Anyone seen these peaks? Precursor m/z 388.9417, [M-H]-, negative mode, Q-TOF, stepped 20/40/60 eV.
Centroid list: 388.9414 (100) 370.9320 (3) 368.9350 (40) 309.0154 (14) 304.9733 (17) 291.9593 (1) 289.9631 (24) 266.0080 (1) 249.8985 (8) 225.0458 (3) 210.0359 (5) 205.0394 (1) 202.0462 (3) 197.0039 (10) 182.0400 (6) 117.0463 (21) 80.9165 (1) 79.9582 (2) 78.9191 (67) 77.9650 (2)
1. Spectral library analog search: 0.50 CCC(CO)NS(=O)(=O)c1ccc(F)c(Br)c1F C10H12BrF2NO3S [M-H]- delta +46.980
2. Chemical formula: C13H9BrF2N2O3S
3. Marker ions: 78.9191 = bromide
4. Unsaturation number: 9
5. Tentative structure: NC(=O)c1ccccc1NS(=O)(=O)c1c(F)cc(F)cc1Br
